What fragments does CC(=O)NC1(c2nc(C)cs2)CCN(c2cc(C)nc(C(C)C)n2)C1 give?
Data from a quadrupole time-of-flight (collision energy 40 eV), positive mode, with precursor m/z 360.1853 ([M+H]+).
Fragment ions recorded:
mass/charge,intensity,label
164.1186,84,C9H14N3+
202.1341,48,C12H16N3+
209.0746,129,C10H13N2OS+
219.1607,58,C12H19N4+
261.1711,304,C14H21N4O+
301.1484,999,C16H21N4S+
303.1461,70,
360.1852,342,C18H26N5OS+
